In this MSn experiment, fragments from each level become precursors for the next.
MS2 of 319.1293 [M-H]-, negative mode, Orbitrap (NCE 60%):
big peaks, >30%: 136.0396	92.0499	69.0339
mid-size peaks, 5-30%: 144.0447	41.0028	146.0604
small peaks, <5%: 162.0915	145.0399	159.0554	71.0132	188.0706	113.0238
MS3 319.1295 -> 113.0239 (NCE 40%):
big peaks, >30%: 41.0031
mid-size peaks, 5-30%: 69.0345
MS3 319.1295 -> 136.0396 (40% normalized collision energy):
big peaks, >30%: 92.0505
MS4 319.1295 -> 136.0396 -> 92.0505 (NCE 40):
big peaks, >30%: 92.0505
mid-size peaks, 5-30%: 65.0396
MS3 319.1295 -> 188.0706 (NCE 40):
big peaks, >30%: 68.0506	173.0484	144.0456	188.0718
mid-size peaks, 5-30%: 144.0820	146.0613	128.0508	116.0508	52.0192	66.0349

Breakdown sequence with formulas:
C16H19N2O5- -(C11H14N2O2)-> C5H5O3-
C16H19N2O5- -(C5H9NO3)-> C11H10NO2-
1. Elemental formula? C16H20N2O5
2. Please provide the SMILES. O=C(O)CCCC(=O)Nc1ccccc1C(=O)N1CCOCC1
3. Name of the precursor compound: 5-[2-(4-morpholinylcarbonyl)anilino]-5-oxopentanoic acid
